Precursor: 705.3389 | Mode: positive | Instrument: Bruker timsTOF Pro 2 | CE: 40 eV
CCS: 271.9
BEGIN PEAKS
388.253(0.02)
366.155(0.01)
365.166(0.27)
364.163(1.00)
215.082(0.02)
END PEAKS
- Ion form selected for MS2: [2M+Na]+
- Formula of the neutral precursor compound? C19H23N3O3
- Fragment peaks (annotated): 364.163 C19H23N3NaO3+
- Substructures: amide, alcohol, benzene ring, pyrimidine
- In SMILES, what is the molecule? Cc1nc(C(C)(C)C)[nH]c(=O)c1C(=O)NC1c2ccccc2CC1O
